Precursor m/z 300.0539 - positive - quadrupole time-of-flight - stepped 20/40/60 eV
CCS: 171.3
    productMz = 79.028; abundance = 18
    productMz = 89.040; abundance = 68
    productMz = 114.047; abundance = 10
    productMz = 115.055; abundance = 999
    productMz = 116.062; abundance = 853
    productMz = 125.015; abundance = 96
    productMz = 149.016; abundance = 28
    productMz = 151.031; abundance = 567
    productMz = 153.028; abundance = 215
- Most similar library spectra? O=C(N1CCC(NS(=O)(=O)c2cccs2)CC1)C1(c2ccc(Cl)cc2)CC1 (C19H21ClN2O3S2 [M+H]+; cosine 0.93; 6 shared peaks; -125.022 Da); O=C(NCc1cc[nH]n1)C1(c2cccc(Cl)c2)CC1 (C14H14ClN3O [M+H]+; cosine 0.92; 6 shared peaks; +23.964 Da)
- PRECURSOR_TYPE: [M+H-NH3]+
- Write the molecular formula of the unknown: C15H13ClN4O2
- Precursor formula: C15H11ClN3O2+
- Top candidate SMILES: NC(=O)c1nccnc1C(=O)NC1CC1c1cccc(Cl)c1
